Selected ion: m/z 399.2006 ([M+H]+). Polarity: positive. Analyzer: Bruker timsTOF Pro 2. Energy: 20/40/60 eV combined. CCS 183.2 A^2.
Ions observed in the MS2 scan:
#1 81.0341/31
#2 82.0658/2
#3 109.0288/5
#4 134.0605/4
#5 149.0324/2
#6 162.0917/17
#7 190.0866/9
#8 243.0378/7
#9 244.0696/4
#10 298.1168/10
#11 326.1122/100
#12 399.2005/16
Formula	C19H25F3N4O2
Smiles	C(c1ccc(C(=O)N2CCCC(n3ccc(C(F)(F)F)n3)C2)o1)N(CC)CC
